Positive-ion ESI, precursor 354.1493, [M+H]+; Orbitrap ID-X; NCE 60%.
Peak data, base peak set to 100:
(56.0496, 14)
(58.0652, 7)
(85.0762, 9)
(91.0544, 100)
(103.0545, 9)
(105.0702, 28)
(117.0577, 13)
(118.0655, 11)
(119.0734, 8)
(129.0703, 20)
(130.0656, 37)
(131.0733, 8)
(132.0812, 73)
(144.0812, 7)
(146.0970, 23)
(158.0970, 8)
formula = C16H23N3O4S
smiles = C1CCN(S(=O)(=O)N2CCOCC2)C(Cc2ccccc2)C(=O)N1
